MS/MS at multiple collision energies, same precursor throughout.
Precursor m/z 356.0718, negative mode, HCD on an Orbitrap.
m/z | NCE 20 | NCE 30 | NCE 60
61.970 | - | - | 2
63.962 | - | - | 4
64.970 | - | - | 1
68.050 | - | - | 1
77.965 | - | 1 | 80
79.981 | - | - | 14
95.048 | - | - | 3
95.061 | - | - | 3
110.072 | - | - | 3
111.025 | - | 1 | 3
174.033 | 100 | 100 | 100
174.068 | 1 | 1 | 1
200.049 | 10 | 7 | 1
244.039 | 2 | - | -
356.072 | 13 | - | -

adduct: [M-H]-
fragments: 79.981 H2NO2S-; 77.965 NO2S-
formula: C14H16FN3O5S
smiles: Cc1cnn(C)c1S(=O)(=O)NCC(Oc1ccc(F)cc1)C(=O)O
